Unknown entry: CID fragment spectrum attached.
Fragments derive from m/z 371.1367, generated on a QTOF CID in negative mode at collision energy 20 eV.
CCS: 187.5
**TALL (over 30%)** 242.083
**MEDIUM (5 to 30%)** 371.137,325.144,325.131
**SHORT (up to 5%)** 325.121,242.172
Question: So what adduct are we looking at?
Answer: [M+HCOO]-
Question: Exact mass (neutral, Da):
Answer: 326.1379
Question: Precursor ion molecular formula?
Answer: C18H19N4O5-
Question: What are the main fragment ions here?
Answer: 325.131 C17H17N4O3-; 242.083 C14H12NO3-
Question: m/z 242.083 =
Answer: C14H12NO3-
Question: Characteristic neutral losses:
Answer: CH2O2 (formic acid from the adduct) to 325.131
Question: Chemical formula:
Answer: C17H18N4O3
Question: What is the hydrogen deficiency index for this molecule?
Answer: 11
Question: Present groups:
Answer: amide; alcohol; benzene ring; pyrrolidine; furan
Question: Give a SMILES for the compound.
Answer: Cc1c(C(=O)N2CCC(O)(Cn3ccnn3)C2)oc2ccccc12
